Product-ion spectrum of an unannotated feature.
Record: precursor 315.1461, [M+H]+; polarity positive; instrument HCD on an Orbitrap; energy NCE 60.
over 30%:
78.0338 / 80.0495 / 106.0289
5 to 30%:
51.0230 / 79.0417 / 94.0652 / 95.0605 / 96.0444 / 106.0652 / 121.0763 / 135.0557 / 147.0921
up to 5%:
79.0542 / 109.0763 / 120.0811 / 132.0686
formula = C16H18N4O3
groups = carboxylic acid, amide, pyridine, piperidine, pyrazole
smiles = Cn1cc(C2CC(C(=O)O)CN(C(=O)c3ccncc3)C2)cn1
